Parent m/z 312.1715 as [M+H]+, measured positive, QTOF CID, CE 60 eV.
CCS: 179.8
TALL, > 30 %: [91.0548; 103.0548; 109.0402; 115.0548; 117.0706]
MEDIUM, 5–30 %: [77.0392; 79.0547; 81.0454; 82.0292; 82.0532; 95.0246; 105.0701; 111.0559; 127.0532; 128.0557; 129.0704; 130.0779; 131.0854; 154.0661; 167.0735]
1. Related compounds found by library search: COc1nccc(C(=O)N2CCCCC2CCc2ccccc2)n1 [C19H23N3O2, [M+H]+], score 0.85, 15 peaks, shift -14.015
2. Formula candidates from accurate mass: C18H21N3O2 (+2.7 ppm), C8H22FN9OS (-3.2 ppm), C11H18FN9O (+7.7 ppm), C15H22F5N (-9.7 ppm); 25 CHNOPSFCl formulas within 10 ppm
3. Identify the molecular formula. C18H21N3O2
4. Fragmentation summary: 115.0548 C9H7+; 109.0402 C5H5N2O+; 91.0548 C7H7+
5. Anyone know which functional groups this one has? amide, methoxy, benzene ring, pyrrolidine, pyrimidine
6. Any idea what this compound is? 4-(2,2-dimethyl-4-phenylpyrrolidine-1-carbonyl)-2-methoxypyrimidine
7. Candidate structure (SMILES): COc1nccc(C(=O)N2CC(c3ccccc3)CC2(C)C)n1
